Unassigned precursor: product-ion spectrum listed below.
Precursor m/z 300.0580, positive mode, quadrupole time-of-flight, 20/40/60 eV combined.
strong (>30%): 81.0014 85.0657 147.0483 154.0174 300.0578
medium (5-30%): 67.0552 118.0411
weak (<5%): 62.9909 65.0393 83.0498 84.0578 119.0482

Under [M+H]+, neutral M equals 300.0580 - 1.0073 = 299.0507 Da.
Taking C12H14ClN3O2S from the 57 candidates at 10 ppm (+4.0 ppm error, RDBE 7).
Assign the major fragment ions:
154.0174 C6H5ClN3+, loss of C6H10O2S
147.0483 C6H11O2S+, loss of C6H4ClN3
81.0014 CH5O2S+, loss of C11H10ClN3
67.0552 C5H7+, loss of C7H8ClN3O2S
65.0393 C5H5+, loss of C7H10ClN3O2S
Structural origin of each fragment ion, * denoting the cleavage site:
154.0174 *Nc1ncc(C#N)cc1Cl
147.0483 *C(C)C1(S(C)(=O)=O)CC1
81.0014 *S(C)(=O)=O
67.0552 *C(C)C1(*)CC1
Taken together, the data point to CC(Nc1ncc(C#N)cc1Cl)C1(S(C)(=O)=O)CC1 (C12H14ClN3O2S).
